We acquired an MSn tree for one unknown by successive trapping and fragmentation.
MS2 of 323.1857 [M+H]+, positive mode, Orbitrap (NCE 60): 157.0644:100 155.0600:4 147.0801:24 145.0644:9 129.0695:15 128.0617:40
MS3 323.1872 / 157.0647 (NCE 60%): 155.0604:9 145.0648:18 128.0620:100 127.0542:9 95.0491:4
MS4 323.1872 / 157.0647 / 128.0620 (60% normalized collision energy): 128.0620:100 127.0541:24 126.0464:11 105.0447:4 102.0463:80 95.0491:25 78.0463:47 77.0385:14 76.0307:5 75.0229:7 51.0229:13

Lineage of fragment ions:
C19H23N4O+, minus C8H14N4 gives C11H9O+, minus CHO gives C10H8+
Q: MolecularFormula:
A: C19H22N4O
Q: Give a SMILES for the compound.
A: Cn1cnnc1C1CCN(C(=O)c2ccc3c(c2)CCC=C3)CC1
